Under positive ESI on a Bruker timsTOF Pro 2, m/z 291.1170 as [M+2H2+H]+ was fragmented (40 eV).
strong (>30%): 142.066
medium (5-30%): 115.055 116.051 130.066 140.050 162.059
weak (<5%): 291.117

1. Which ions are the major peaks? 142.066 C7H9FNO+, 116.051 C5H7FNO+
2. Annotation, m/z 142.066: C7H9FNO+
3. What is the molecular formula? C12H15FN2O3S
4. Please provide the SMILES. Cc1nc(CC(=O)N2CCC(C(F)C(=O)O)C2)cs1
5. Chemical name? 2-fluoro-2-{1-[2-(2-methyl-1,3-thiazol-4-yl)acetyl]pyrrolidin-3-yl}acetic acid
